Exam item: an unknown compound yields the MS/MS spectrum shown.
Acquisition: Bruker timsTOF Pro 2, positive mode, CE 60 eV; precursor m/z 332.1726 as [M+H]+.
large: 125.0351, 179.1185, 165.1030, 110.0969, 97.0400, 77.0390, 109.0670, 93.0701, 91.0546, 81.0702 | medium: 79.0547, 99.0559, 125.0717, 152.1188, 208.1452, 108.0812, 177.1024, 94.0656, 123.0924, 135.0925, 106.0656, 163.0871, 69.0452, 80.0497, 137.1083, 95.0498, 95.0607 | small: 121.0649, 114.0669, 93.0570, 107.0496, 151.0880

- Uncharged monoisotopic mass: 331.1644
- Report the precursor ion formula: C16H22N5O3+
- Label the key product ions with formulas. 179.1185 C10H15N2O+; 165.1030 C9H13N2O+; 125.0351 C5H5N2O2+; 110.0969 C7H12N+; 97.0400 C4H5N2O+
- Annotation, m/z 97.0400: C4H5N2O+
- Which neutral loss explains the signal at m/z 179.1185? C6H7N3O2
- Elemental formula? C16H21N5O3
- Unsaturation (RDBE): 9
- Functional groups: amide; pyrrolidine; imidazole
- Which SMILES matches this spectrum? [nH]1cc(C(=O)N2CC3CCCC3(c3nnc(CC)o3)C2)n(C)c1=O
